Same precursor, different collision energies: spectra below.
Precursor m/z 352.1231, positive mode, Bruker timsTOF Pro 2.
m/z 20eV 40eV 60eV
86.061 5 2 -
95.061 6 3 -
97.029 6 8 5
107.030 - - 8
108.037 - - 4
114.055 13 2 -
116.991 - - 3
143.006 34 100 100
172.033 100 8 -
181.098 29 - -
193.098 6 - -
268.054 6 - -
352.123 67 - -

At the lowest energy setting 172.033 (C8H8ClFN+) is the base peak; at the highest, 143.006 (C7H5ClF+) is.
Ionized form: [M+H]+. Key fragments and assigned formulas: 181.098 C9H13N2O2+; 172.033 C8H8ClFN+; 143.006 C7H5ClF+. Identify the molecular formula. C17H19ClFN3O2. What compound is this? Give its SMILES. C1(CNCc2cccc(Cl)c2F)CCOC1c1nc(C2CC2)no1.
